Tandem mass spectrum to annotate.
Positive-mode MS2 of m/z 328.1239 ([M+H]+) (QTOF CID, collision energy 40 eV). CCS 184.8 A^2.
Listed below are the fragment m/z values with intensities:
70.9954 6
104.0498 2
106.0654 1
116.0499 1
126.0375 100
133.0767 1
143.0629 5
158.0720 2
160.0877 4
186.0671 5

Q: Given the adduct [M+H]+, what is the neutral mass? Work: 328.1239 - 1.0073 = 327.1166 Da.
Elemental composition C16H17N5OS (+3.8 ppm, RDBE 11), picked from 50 formulas within 10 ppm.
So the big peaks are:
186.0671 C10H8N3O+, loss of C6H10N2S
160.0877 C9H10N3+, loss of C7H8N2OS
143.0629 C6H11N2S+, loss of C10H7N3O
126.0375 C6H8NS+, loss of C10H10N4O
Formula C16H17N5OS - structure CCc1nc(CNC(=O)Nc2cnn(-c3ccccc3)c2)cs1.
